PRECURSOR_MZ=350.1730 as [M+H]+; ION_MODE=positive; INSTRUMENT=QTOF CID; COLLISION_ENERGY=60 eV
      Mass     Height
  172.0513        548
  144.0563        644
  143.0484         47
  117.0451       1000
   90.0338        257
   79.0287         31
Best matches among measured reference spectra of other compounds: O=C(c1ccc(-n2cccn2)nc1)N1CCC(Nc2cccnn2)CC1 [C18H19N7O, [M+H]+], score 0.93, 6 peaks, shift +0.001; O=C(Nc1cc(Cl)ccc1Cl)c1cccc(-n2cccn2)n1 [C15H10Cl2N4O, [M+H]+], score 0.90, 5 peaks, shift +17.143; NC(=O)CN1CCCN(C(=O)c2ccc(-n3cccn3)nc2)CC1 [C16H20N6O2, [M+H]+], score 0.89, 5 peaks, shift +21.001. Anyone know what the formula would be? C18H19N7O. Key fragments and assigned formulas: 172.0513 C9H6N3O+; 144.0563 C8H6N3+; 117.0451 C7H5N2+. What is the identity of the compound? 1-[6-(1H-pyrazol-1-yl)pyridine-3-carbonyl]-4-(pyridazin-3-yl)-1,4-diazepane. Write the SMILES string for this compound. O=C(c1ccc(-n2cccn2)nc1)N1CCCN(c2cccnn2)CC1.
